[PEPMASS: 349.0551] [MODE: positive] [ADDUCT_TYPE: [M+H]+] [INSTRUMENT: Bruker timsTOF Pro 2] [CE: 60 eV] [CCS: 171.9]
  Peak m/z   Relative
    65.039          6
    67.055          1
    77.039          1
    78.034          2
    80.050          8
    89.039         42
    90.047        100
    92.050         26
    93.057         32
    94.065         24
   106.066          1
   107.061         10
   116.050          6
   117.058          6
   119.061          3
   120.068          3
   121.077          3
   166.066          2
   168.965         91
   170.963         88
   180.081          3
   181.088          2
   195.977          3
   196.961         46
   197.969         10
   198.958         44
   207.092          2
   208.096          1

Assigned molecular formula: C16H17BrN2O2
Key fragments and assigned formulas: 196.961 C8H6BrO+; 168.965 C7H6Br+; 93.057 C6H7N+; 90.047 C7H6+; 89.039 C7H5+
Any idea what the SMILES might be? Cc1ccc(Br)c(C(=O)N(CCO)Cc2cccnc2)c1
